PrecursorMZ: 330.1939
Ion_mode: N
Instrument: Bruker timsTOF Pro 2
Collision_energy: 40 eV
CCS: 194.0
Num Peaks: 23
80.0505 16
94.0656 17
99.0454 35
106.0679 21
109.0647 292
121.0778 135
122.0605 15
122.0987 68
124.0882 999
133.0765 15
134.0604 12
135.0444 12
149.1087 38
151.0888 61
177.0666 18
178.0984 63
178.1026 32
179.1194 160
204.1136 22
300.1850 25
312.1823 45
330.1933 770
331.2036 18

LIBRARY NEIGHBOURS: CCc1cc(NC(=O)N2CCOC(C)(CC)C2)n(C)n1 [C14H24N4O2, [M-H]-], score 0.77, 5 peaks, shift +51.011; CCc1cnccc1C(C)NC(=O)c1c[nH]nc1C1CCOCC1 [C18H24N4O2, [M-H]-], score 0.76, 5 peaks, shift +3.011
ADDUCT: [M-H]-
CANDIDATE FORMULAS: C9H27ClFN9O (+0.2 ppm), C17H25N5O2 (+1.1 ppm), C14H26FN5O3 (-2.4 ppm), C11H27F2N5O4 (-5.8 ppm), C12H23F2N9 (-9.9 ppm); 17 CHNOPSFCl formulas within 10 ppm
FORMULA: C17H25N5O2
SMILES: CCc1cc(NC(=O)C2CCCOC2c2cnn(CC)c2)n(C)n1
